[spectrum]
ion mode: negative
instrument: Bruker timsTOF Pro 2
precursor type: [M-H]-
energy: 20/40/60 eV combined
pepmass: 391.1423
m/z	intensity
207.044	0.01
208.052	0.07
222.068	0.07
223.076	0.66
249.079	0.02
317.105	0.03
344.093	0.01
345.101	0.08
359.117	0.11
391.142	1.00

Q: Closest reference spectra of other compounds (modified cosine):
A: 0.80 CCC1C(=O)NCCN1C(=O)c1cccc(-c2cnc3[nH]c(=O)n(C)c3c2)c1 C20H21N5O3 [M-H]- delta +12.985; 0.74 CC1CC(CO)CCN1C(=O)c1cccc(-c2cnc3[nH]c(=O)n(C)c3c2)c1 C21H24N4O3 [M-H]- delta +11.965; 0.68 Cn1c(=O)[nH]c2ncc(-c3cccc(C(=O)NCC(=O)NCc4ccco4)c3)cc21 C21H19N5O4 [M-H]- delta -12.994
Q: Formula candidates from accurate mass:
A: C16H29ClF3O3P (+0.2 ppm), C21H20N4O4 (+2.9 ppm), C15H29N4O2PS2 (+6.7 ppm), C10H21F4N8O2P (+8.8 ppm), C13H19F3N8O3 (-9.3 ppm); 138 CHNOPSFCl formulas within 10 ppm
Q: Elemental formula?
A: C21H20N4O4
Q: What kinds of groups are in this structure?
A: amide; methoxy; benzene ring; pyridine; furan; imidazole
Q: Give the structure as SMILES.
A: COCC(NC(=O)c1cccc(-c2c[nH]c3nc(=O)n(C)c-3c2)c1)c1ccco1
Q: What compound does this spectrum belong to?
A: N-[1-(furan-2-yl)-2-methoxyethyl]-3-{1-methyl-2-oxo-1H,2H,4H-imidazo[4,5-b]pyridin-6-yl}benzamide
